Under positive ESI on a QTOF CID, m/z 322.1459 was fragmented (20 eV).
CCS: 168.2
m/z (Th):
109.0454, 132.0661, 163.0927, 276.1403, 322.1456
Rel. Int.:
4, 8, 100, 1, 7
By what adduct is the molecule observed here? [M+H]+. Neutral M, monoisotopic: 321.1376. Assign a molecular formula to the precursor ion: C17H21FNO4+. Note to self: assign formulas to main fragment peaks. 163.0927 C11H12F+; 132.0661 C5H10NO3+; 109.0454 C7H6F+. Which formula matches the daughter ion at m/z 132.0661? C5H10NO3+. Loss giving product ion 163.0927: C6H9NO4. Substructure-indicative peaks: 109.0454 = fluorobenzyl. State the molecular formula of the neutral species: C17H20FNO4. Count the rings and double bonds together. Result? 8. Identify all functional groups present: carboxylic acid; amide; benzene ring; morpholine; aryl fluoride. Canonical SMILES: O=C(O)C1CN(C(=O)C2(c3cccc(F)c3)CCCC2)CCO1. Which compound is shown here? 4-[1-(3-fluorophenyl)cyclopentanecarbonyl]morpholine-2-carboxylic acid.
